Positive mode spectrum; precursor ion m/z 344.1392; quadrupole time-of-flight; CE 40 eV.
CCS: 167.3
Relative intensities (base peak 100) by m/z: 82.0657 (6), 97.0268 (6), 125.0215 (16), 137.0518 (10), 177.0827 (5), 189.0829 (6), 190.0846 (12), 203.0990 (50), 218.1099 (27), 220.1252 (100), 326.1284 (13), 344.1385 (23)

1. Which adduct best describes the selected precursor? [M+H]+
2. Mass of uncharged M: 343.1308
3. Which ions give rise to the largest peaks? 326.1284 C16H16F4N3+, 125.0215 C4H4F3O+, 97.0268 C3H4F3+
4. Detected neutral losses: H2O (water) to 326.1284
5. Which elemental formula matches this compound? C16H17F4N3O
6. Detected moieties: amide, benzene ring, piperidine, imidazole, trifluoromethyl, aryl fluoride
7. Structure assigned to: 4,4,4-trifluoro-1-[4-(4-fluoro-1H-1,3-benzodiazol-2-yl)piperidin-1-yl]butan-1-one
8. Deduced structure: O=C(CCC(F)(F)F)N1CCC(c2nc3c(F)cccc3[nH]2)CC1
